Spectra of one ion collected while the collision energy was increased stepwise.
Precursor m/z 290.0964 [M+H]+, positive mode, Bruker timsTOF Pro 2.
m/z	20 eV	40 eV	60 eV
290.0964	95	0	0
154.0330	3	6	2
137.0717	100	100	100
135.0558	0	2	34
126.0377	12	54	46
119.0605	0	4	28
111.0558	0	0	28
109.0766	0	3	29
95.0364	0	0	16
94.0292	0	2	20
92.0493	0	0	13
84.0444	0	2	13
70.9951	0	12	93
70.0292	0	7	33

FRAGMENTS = 137.0717 C7H9N2O+; 135.0558 C7H7N2O+; 126.0377 C6H8NS+; 119.0605 C7H7N2+; 109.0766 C6H9N2+; 95.0364 C5H5NO+; 94.0292 C5H4NO+; 92.0493 C6H6N+
FORMULA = C14H15N3O2S
SMILES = CCc1nc(CC(=O)N2CCOc3ccncc32)cs1
NAME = 2-(2-ethyl-1,3-thiazol-4-yl)-1-{2H,3H,4H-pyrido[4,3-b][1,4]oxazin-4-yl}ethan-1-one
